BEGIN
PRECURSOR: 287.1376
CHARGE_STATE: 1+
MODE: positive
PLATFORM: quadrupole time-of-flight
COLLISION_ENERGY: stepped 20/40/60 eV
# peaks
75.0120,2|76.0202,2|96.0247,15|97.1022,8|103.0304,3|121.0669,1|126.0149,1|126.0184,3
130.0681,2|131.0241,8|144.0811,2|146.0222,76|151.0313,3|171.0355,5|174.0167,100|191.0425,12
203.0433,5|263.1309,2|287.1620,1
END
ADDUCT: [M+H-H2O]+
CANDIDATE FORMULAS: C11H21ClN6O2 (-1.9 ppm), C14H19F3N2O2 (+3.4 ppm), C7H16F4N8O (+8.4 ppm); 30 CHNOPSFCl formulas within 10 ppm
FORMULA: C14H19F3N2O2
RDBE: 5
NAME: N-(2-ethyl-3-hydroxy-2-methylbutyl)-2-(trifluoromethyl)pyridine-3-carboxamide
SMILES: CCC(C)(CNC(=O)c1cccnc1C(F)(F)F)C(C)O
